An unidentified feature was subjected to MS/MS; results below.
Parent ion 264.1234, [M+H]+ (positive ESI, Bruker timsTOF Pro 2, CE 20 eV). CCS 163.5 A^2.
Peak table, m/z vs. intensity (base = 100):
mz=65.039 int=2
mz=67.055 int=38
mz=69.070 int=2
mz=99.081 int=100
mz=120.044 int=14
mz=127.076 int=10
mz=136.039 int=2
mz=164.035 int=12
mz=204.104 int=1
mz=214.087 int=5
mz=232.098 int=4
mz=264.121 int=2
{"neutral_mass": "263.1158", "precursor_ion": "C14H18NO4+", "fragments": "232.098 C13H14NO3+; 214.087 C13H12NO2+; 164.035 C8H6NO3+; 127.076 C7H11O2+; 120.044 C7H6NO+; 99.081 C6H11O+; 67.055 C5H7+", "neutral_losses": "CH4O (methanol) to 232.098", "formula": "C14H17NO4", "rdbe": "7", "groups": "carboxylic acid; amide; methoxy; benzene ring", "smiles": "COCC1(C(=O)Nc2cccc(C(=O)O)c2)CCC1"}
